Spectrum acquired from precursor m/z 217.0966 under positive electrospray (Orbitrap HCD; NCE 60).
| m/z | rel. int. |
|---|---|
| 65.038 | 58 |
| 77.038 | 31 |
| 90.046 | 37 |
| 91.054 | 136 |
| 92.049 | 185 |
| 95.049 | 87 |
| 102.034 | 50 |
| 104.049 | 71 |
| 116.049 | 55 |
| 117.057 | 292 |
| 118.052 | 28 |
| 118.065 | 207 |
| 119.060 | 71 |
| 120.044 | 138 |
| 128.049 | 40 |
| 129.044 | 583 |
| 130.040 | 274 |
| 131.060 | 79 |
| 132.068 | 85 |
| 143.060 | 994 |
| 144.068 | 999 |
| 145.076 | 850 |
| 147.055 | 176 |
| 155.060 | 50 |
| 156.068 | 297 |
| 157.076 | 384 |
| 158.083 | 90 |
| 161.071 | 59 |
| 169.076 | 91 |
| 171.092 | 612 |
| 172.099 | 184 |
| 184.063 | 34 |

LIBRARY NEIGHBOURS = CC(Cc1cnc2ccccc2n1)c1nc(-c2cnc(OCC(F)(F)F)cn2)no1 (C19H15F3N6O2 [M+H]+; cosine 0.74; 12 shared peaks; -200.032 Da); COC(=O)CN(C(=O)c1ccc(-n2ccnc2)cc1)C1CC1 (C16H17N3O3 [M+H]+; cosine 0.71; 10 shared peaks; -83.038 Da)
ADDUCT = [M+H]+
NEUTRAL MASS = 216.0899
CANDIDATE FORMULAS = C9H16ClF3 (+0.3 ppm), C7H13ClN6 (+1.4 ppm), C12H12N2O2 (-2.6 ppm), C7H12F4N2O (+3.5 ppm)
FORMULA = C12H12N2O2
FRAGMENTS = 171.092 C11H11N2+; 145.076 C9H9N2+; 144.068 C9H8N2+; 143.060 C9H7N2+; 129.044 C8H5N2+
SMILES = CC(Cc1cnc2ccccc2n1)C(=O)O
